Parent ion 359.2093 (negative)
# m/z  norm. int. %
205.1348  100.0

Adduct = [M-H]-
Neutral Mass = 360.2161
Formula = C19H28N4O3
Precursor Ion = C19H27N4O3-
Fragments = 205.1348 C12H17N2O-
Smiles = Cc1cc(C)c(NC(=O)CN(C)C(=O)NC2CCCCNC2=O)c(C)c1
Name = 2-{methyl[(2-oxoazepan-3-yl)carbamoyl]amino}-N-(2,4,6-trimethylphenyl)acetamide
Instrument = Bruker timsTOF Pro 2
Collision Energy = 20 eV
Ccs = 189.3
